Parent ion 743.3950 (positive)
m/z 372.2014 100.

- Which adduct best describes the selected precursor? [2M+H]+
- Elemental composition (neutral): C17H24F3N5O
- MS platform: Bruker timsTOF Pro 2
- Collision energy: 20 eV
- Collision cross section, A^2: 265.1
